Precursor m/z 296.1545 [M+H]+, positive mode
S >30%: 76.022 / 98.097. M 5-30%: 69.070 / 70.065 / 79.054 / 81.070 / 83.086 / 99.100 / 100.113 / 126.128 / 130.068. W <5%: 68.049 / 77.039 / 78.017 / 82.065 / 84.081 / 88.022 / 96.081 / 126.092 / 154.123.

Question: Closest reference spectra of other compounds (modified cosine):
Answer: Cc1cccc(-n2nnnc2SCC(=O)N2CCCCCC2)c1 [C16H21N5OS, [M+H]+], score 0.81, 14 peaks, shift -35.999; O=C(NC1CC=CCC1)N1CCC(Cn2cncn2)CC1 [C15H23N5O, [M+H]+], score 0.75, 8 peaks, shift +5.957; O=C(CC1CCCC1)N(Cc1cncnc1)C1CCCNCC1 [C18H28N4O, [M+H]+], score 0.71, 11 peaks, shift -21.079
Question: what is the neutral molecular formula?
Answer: C13H21N5OS
Question: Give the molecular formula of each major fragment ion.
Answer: 126.128 C8H16N+, 98.097 C6H12N+, 81.070 C6H9+, 76.022 C2H6NS+, 70.065 C4H8N+
Question: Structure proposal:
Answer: C=CCn1nnnc1SC(C)C(=O)N1CCCCCC1
Question: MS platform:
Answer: Bruker timsTOF Pro 2
Question: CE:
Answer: 60 eV
Question: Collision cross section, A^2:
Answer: 167.3
